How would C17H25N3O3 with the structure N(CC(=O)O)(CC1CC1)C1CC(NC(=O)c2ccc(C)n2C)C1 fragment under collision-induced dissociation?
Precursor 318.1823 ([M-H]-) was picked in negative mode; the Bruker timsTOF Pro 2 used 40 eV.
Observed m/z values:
94.066 17
128.073 100
137.073 21
154.087 10
163.090 13
180.101 3
189.104 5
